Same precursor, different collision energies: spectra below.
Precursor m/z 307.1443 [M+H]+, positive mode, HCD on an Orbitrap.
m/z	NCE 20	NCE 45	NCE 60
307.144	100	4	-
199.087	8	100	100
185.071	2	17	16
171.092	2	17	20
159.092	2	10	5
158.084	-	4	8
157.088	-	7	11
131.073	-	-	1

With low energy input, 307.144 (C19H19N2O2+) is the prominent product ion; with high energy input, 199.087 (C12H11N2O+) is.
Fragments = 199.087 C12H11N2O+; 185.071 C11H9N2O+; 171.092 C11H11N2+
Formula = C19H18N2O2
Name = N-(2-methylquinolin-5-yl)-2-(m-tolyloxy)acetamide
Smiles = c1cc(C)cc(OCC(=O)Nc2cccc3nc(C)ccc23)c1
